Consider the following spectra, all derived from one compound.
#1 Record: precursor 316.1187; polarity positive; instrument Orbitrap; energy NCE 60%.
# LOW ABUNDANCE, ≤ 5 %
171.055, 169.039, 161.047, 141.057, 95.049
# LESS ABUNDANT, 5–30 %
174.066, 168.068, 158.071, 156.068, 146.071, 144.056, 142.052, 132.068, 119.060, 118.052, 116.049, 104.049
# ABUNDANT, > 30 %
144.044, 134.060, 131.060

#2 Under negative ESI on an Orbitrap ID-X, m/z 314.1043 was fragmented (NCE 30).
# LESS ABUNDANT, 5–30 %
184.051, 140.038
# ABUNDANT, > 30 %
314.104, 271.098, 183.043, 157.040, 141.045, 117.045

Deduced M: 315.1114 from 316.1187 as [M+H]+, 315.1116 from 314.1043 as [M-H]-.
Formula	C18H13N5O
Fragments	from the [M+H]+ precursor, 132.068 C8H8N2+; 131.060 C8H7N2+; 119.060 C7H7N2+; 118.052 C7H6N2+; 116.049 C8H6N+
Smiles	c1cc(-c2nc(Cn3cnc4ccccc43)no2)c2[nH]ccc2c1
